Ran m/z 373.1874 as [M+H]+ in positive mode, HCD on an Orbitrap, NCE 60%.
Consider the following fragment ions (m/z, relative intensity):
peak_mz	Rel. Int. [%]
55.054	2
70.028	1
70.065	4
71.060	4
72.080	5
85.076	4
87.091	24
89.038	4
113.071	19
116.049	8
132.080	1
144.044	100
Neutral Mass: 372.1798
Formula: C19H24N4O4
Fragments: 144.044 C9H6NO+; 116.049 C8H6N+; 113.071 C5H9N2O+; 87.091 C4H11N2+; 72.080 C4H10N+
Name: N-{[4-(1H-indol-2-ylcarbonyl)piperazin-1-yl]carbonyl}-L-valine
Smiles: CC(C)C(NC(=O)N1CCN(C(=O)c2cc3ccccc3[nH]2)CC1)C(=O)O
